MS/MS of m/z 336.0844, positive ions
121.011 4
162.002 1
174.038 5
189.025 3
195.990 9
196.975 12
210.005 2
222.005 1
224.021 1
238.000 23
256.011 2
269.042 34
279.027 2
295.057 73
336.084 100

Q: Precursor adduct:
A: [M+H]+
Q: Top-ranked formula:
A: C15H17N3O2S2
Q: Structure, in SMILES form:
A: Cc1nc(S(=O)(=O)N(C)C(C)CC#N)c(-c2ccccc2)s1
Q: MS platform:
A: Bruker timsTOF Pro 2
Q: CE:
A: 20 eV
Q: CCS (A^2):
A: 168.2
